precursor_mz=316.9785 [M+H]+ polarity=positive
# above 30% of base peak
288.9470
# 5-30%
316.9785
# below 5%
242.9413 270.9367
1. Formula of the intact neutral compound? C10H9IN2O2
2. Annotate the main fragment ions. 288.9470 C8H6IN2O2+, 270.9367 C8H4IN2O+
3. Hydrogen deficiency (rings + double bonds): 7
4. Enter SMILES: CCOC(=O)c1cccn2c(I)cnc12
5. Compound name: ethyl 3-iodoimidazo[1,2-a]pyridine-8-carboxylate
6. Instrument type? Orbitrap ID-X
7. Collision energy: NCE 30
